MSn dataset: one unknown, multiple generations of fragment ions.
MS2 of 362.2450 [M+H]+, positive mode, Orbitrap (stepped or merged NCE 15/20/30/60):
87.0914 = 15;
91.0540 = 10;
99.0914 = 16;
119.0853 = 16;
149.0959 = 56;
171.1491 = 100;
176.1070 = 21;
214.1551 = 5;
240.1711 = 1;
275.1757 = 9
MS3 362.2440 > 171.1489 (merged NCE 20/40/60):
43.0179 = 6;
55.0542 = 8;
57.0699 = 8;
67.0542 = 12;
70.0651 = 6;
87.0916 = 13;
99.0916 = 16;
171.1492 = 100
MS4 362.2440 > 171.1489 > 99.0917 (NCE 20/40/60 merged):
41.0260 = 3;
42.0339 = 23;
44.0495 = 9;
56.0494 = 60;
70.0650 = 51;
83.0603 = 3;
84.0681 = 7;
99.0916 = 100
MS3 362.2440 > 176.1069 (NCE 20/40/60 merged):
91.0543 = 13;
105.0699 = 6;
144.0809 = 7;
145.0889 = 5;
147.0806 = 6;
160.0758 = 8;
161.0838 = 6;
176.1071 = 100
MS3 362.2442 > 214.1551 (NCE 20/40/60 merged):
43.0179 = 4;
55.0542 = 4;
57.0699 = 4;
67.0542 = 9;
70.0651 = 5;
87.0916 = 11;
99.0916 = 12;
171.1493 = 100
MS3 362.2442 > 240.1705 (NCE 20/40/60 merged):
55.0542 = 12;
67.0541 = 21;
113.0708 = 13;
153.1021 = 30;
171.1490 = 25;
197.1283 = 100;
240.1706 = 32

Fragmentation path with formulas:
C20H32N3O3+ -(C11H13NO2)-> C9H19N2O+ -(C4H8O)-> C5H11N2+
C20H32N3O3+ -(C9H18N2O2)-> C11H14NO+
C20H32N3O3+ -(C10H12O)-> C10H20N3O2+
C20H32N3O3+ -(C8H10O)-> C12H22N3O2+
Q: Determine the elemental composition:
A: C20H31N3O3
Q: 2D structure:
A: COc1ccc(C)cc1C(C)NC(=O)N1CCN(C2CCOCC2)CC1
